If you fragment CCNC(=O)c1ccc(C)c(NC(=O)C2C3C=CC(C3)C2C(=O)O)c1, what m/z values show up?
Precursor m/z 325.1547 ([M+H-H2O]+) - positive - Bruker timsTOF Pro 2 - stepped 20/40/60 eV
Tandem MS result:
strong, > 30 % at m/z 214.0507; 259.1092.
medium, 5–30 % at m/z 130.0658; 158.0608; 160.0765; 186.0559; 188.0713; 325.1551.
weak, ≤ 5 % at m/z 91.0550; 142.0658; 146.0607; 170.0604.
CCS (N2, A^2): 180.2
